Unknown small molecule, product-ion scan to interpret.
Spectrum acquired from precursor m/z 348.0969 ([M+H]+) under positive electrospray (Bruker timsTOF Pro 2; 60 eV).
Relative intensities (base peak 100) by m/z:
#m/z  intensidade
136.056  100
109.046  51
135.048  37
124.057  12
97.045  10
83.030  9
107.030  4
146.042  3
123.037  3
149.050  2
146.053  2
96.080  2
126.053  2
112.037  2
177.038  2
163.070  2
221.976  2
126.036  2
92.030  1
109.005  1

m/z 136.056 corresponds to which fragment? C5H8F2NO+
Formula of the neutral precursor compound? C14H13F4N3O3
Annotated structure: CN(CC(F)(F)F)C(=O)Cn1c(Cc2ccc(F)cc2)noc1=O
